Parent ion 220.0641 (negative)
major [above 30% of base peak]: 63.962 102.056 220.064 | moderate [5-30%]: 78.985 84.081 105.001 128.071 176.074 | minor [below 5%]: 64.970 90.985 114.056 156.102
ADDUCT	[M-H]-
NEUTRAL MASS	221.0722
FORMULA	C8H15NO4S
SMILES	N1(C(C)(C)C(=O)O)CCS(=O)(=O)CC1
INSTRUMENT	Orbitrap ID-X
COLLISION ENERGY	merged NCE 20/30/60
